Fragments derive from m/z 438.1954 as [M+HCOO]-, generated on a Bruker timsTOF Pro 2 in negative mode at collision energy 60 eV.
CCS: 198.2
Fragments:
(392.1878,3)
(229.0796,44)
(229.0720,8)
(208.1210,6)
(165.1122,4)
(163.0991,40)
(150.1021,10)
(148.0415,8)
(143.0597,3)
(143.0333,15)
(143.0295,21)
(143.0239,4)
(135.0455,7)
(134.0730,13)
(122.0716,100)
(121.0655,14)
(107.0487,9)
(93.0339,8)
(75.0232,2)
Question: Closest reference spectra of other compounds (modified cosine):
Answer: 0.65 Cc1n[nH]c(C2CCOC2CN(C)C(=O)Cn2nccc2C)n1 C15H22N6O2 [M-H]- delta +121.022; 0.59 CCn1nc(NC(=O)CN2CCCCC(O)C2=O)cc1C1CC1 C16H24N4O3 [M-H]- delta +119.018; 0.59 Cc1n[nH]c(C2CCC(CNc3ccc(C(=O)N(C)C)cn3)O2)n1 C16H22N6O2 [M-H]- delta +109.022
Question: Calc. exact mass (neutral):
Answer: 393.1976
Question: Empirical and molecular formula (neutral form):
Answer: C19H25F2N5O2
Question: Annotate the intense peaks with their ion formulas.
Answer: 229.0796 C10H11F2N2O2-, 163.0991 C8H11N4-, 150.1021 C8H12N3-, 122.0716 C6H8N3-, 121.0655 C8H9O-
Question: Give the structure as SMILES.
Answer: CCn1cnnc1C1CCCN(CC(=O)NCc2ccc(OC(F)F)cc2)C1
Question: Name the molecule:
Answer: N-{[4-(difluoromethoxy)phenyl]methyl}-2-[3-(4-ethyl-4H-1,2,4-triazol-3-yl)piperidin-1-yl]acetamide
